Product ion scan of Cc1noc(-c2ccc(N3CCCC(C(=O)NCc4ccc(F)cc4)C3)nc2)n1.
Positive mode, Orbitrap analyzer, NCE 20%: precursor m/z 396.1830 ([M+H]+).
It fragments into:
109.0446	4	C7H6F+
243.1241	6	C13H15N4O+
247.0560	2
271.1193	54	C14H15N4O2+
275.0626	5
316.1075	14
318.1047	93
396.1830	100	C21H23FN5O2+
